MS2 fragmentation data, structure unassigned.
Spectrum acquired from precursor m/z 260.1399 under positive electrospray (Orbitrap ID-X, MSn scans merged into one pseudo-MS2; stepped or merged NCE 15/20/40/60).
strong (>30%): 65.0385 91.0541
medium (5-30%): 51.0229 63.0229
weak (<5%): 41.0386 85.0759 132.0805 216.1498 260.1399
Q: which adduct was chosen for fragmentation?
[M+H]+
What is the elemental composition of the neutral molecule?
C14H17N3O2
Structure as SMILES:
N#CCC1CNCCN1C(=O)OCc1ccccc1
